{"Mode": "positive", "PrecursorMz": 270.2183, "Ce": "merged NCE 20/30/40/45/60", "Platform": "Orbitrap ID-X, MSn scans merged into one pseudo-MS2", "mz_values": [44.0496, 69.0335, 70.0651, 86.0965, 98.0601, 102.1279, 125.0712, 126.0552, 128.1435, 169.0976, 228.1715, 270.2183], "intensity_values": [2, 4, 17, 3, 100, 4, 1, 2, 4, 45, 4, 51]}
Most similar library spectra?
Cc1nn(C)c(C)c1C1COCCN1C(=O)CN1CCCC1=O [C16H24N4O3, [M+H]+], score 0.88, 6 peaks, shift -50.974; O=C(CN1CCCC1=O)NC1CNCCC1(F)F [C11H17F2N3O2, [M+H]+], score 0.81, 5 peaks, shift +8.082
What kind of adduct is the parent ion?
[M+H]+
Candidate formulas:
C14H27N3O2 (+2.6 ppm)
Neutral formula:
C14H27N3O2
Which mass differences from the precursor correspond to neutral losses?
C3H6 (propene) to 228.1715
Superclass/class:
Organic acids and derivatives > Carboxylic acids and derivatives > Amino acids, peptides, and analogues
Resolved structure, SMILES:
CC(C)N(CCNC(=O)CN1CCCC1=O)C(C)C
Chemical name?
pramiracetam
